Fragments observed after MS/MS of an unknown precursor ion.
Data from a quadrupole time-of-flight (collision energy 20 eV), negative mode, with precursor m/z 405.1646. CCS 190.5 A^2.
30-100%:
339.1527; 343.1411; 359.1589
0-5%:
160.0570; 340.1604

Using [M+HCOO]-, the arithmetic 405.1646 - 44.9982 gives 360.1664 Da for M.
Accurate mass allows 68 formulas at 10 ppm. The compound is C17H23F3N2O3 (+0.9 ppm, 6 rings plus double bonds).
Can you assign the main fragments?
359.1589 C17H22F3N2O3-, loss of formic acid from the adduct (CH2O2)
339.1527 C17H21F2N2O3-, loss of CH3FO2
Formula C17H23F3N2O3 - structure Cc1ccc(CNC(=O)C2(CN)CCOCC2)c(OCC(F)(F)F)c1.
